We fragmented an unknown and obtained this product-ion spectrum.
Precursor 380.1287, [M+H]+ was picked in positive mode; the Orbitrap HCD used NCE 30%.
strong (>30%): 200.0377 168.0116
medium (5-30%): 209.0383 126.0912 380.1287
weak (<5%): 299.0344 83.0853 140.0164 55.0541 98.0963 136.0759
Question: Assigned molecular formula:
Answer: C17H21N3O5S
Question: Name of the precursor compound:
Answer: METHYL [3-(1-AZEPANYLCARBONYL)-4,4-DIOXIDO-1H-4,1,2-BENZOTHIADIAZIN-1-YL]ACETATE
Question: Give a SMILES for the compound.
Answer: C(=O)(C1=NN(CC(=O)OC)c2ccccc2S1(=O)=O)N1CCCCCC1
